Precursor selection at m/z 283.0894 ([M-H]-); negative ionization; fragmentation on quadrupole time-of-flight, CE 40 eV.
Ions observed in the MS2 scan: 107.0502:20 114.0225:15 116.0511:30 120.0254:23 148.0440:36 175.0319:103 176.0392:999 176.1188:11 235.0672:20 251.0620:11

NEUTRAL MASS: 284.0961
PRECURSOR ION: C16H12FN2O2-
FRAGMENTS: 176.0392 C9H5FN2O-, 175.0319 C9H4FN2O-, 148.0440 C8H5FN2-
FORMULA: C16H13FN2O2
RDBE: 11
GROUPS: benzene ring, pyrimidine, aryl fluoride
SMILES: Cc1ccccc1OCc1nc2cc(F)ccc2c(=O)[nH]1
